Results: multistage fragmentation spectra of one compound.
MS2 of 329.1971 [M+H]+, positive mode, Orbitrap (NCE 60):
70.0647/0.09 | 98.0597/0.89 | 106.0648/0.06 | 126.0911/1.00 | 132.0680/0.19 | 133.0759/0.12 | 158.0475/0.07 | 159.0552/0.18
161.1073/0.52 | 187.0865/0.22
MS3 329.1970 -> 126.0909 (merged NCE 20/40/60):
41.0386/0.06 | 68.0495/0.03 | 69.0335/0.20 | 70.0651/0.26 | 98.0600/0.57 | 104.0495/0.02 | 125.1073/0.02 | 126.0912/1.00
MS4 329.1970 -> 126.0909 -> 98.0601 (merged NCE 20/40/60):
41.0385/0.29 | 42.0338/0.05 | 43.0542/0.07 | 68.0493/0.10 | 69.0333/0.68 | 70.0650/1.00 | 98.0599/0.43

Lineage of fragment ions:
C18H25N4O2+ -(C11H13N3O)-> C7H12NO+ -(C2H4)-> C5H8NO+
FORMULA	C18H24N4O2
SMILES	CCn1cc(NC(=O)NCCCN2CCCC2=O)c2ccccc21
